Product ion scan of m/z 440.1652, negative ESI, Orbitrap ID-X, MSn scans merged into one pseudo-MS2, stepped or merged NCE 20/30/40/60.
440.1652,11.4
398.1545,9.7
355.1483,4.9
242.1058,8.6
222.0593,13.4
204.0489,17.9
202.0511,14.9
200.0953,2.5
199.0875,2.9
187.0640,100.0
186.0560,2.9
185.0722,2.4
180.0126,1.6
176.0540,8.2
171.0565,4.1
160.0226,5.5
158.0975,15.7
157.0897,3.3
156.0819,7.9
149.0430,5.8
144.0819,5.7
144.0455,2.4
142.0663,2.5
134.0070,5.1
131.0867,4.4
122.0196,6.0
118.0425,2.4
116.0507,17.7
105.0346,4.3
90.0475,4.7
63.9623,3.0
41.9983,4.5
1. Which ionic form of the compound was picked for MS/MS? [M-H]-
2. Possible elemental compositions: C23H27N3O4S (+0.6 ppm), C15H23N9O7 (+1.0 ppm), C16H21F6N7O (+2.9 ppm), C15H26ClF2N7O4 (+5.0 ppm); 92 CHNOPSFCl formulas within 5 ppm
3. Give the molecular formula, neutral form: C23H27N3O4S
4. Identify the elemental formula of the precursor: C23H26N3O4S-
5. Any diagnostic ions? 41.9983 = cyanate
6. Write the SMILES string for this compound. CCc1noc(NC(C)=O)c1-c1ccc(C)c(S(=O)(=O)Nc2c(C)cc(C)cc2C)c1
7. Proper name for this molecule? N-(3-ETHYL-4-{4-METHYL-3-[(2,4,6-TRIMETHYLPHENYL)SULFAMOYL]PHENYL}-1,2-OXAZOL-5-YL)ACETAMIDE
